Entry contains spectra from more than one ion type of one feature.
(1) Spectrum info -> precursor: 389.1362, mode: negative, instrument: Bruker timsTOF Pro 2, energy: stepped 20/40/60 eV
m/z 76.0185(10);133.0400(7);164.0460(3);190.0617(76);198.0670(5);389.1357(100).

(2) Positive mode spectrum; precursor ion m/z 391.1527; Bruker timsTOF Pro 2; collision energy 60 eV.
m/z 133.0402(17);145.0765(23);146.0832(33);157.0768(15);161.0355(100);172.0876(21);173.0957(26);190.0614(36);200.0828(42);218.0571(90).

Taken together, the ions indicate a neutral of 390.1435 from 389.1362 as [M-H]-; 390.1454 from 391.1527 as [M+H]+.
formula: C20H18N6O3
fragments: from the [M+H]+ precursor, 218.0571 C10H8N3O3+; 200.0828 C11H10N3O+; 190.0614 C9H8N3O2+; 161.0355 C8H5N2O2+; 145.0765 C9H9N2+
smiles: Cn1ccnc1-c1cccc(NC(=O)c2cnc3c(c2)c(=O)n(C)c(=O)n3C)c1
